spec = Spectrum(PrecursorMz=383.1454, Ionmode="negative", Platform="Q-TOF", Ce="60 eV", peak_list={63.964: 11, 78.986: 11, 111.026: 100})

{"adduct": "[M-H]-", "formula": "C18H25FN2O4S", "fragments": "78.986 CH3O2S-, 63.964 O2S-", "smiles": "c1cc(F)ccc1OC1CCN(C(=O)NCC2(CS(C)(=O)=O)CC2)CC1"}
